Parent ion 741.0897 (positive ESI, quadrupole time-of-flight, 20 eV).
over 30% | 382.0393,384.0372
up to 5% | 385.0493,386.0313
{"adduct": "[2M+Na]+", "formula": "C17H14ClN3O2S", "precursor_ion": "C34H28Cl2N6NaO4S2+"}
